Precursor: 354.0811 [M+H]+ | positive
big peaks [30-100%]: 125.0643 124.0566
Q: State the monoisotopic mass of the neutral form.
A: 353.0733
Q: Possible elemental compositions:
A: C16H16FNO5S (+1.4 ppm), C13H21Cl2N3O2S (+1.9 ppm), C22H9F2N3 (-7.4 ppm); 110 CHNOPSFCl formulas within 10 ppm
Q: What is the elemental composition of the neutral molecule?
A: C16H16FNO5S
Q: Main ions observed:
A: 124.0566 C7H7FN+
Q: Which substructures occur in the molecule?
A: carboxylic acid, methoxy, aniline nitrogen, sulfonamide, benzene ring, aryl fluoride
Q: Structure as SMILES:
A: COc1ccc(CC(=O)O)cc1S(=O)(=O)N(C)c1ccc(F)cc1
Q: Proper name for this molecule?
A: 2-{3-[(4-fluorophenyl)(methyl)sulfamoyl]-4-methoxyphenyl}acetic acid
Q: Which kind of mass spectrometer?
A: Bruker timsTOF Pro 2
Q: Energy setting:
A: 40 eV
Q: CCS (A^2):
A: 171.4
